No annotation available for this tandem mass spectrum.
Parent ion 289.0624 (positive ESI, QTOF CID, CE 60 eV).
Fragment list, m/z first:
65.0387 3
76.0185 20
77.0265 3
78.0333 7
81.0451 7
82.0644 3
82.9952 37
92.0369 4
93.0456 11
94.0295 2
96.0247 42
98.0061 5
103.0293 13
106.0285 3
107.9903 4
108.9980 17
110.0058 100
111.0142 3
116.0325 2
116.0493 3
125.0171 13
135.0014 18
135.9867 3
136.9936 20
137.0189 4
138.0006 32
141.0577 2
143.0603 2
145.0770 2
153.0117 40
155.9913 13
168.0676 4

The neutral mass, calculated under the [M+H]+ assumption, is 289.0624 - 1.0073 = 288.0551 Da.
Of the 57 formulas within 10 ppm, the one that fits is C12H11F3N2OS (+2.4 ppm, RDBE 7).
Main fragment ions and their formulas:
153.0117 C6H5N2OS+, loss of C6H7F3
138.0006 C6H4NOS+, loss of C6H8F3N
135.0014 C6H3N2S+, loss of C6H9F3O
125.0171 C5H5N2S+, loss of C7H7F3O
110.0058 C5H4NS+, loss of C7H8F3NO
108.9980 C5H3NS+, loss of C7H9F3NO
103.0293 C6H3N2+, loss of C6H9F3OS
78.0333 C5H4N+, loss of C7H8F3NOS
76.0185 C5H2N+, loss of C7H10F3NOS
We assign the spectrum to N-(cyclopent-3-en-1-yl)-2-[(trifluoromethyl)sulfanyl]pyridine-3-carboxamide, formula C12H11F3N2OS, SMILES O=C(NC1CC=CC1)c1cccnc1SC(F)(F)F.
